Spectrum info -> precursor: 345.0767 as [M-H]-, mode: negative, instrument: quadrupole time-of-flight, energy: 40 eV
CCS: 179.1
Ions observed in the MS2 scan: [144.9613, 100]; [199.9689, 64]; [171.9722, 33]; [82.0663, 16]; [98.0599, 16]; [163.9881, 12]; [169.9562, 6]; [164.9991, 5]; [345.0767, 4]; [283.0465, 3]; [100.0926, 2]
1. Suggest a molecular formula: C15H20Cl2N2O3
2. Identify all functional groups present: alcohol, urea, benzene ring, piperidine, aryl chloride
3. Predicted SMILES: O=C(NCc1ccc(Cl)c(Cl)c1)N1CCCC(OCCO)C1
